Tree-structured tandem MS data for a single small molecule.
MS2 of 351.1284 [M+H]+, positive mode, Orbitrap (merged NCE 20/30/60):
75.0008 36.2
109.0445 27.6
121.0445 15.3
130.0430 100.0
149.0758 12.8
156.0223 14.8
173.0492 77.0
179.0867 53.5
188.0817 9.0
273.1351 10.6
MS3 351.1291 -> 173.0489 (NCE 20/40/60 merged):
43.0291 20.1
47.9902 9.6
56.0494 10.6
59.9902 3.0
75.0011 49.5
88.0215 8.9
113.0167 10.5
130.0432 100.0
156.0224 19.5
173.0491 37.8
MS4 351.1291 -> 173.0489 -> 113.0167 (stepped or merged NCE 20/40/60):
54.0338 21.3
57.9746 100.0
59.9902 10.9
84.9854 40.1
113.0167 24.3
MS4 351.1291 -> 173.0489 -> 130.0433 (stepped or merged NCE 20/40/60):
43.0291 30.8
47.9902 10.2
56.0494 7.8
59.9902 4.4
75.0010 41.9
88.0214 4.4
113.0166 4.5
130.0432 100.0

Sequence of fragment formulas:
C16H20FN4O2S+ -(C11H11FO)-> C5H9N4OS+ -(CH4N2O)-> C4H5N2S+
C16H20FN4O2S+ -(C11H11FO)-> C5H9N4OS+ -(CHNO)-> C4H8N3S+
1. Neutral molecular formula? C16H19FN4O2S
2. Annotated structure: CCc1nnc(NC(=O)NC2(c3ccc(F)cc3)CCOCC2)s1
